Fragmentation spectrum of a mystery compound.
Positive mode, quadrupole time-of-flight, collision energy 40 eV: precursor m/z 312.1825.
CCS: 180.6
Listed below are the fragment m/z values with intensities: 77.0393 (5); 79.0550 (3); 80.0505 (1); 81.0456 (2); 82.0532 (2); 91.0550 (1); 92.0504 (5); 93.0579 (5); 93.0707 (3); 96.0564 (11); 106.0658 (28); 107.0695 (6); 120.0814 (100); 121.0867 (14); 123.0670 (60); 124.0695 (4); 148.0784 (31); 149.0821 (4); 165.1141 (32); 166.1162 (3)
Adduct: [M+H]+
Neutral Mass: 311.1746
Precursor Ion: C17H22N5O+
Formula: C17H21N5O
Smiles: Cc1cncc(CCc2nc(-c3cn(C)nc3C(C)C)no2)c1
